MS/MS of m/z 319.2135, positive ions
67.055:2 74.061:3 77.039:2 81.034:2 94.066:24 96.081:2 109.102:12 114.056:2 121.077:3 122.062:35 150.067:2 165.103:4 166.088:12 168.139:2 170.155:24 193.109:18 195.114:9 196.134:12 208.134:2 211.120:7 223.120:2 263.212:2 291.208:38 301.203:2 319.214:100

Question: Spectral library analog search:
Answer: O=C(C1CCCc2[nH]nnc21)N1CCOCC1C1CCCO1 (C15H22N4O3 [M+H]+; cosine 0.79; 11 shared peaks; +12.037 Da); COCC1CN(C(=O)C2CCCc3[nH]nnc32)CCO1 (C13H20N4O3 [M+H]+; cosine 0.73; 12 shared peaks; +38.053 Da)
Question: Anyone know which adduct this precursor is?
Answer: [M+H]+
Question: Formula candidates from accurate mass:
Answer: C17H26N4O2 (+2.0 ppm), C15H31N2O3P (-3.2 ppm), C16H31ClN2O2 (-3.7 ppm), C12H27ClN8 (+4.7 ppm); 13 CHNOPSFCl formulas within 10 ppm
Question: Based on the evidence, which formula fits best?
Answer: C17H26N4O2
Question: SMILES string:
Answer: O=C(C1CCCc2[nH]nnc21)N1CCOC(C2CCCCC2)C1
Question: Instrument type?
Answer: Bruker timsTOF Pro 2
Question: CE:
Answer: stepped 20/40/60 eV
Question: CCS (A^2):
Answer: 184.4
